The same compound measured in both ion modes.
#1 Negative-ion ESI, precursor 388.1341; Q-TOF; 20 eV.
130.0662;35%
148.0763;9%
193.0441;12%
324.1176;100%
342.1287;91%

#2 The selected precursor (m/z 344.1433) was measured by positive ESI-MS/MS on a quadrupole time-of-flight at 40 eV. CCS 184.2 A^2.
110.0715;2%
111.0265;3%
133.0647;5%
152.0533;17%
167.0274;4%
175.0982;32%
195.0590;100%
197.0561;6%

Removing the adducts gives 343.1359 from 388.1341 as [M+HCOO]-; 343.1360 from 344.1433 as [M+H]+.
1. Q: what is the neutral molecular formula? C18H21N3O2S
2. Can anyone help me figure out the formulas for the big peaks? from the [M+HCOO]- precursor, 342.1287 C18H20N3O2S-; 324.1176 C18H18N3OS-; 193.0441 C9H9N2OS-; 148.0763 C9H10NO-; 130.0662 C9H8N-
3. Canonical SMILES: Cc1nc2c(s1)C(NC(=O)NC1c3ccccc3CC1O)CCC2
